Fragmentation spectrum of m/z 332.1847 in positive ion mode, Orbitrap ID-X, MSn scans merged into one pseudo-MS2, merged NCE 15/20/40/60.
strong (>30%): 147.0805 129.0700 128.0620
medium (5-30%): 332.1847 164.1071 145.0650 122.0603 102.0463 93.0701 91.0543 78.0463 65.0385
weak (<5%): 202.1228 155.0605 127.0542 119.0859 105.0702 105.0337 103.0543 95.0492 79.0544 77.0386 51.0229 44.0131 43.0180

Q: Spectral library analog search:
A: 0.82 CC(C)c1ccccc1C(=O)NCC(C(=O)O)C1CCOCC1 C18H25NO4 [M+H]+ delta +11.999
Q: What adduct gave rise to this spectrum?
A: [M+H]+
Q: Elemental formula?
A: C19H25NO4
Q: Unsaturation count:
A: 8
Q: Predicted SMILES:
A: CC(C)c1ccccc1C(=O)NC1CCOC2(C1)CC(C(=O)O)C2
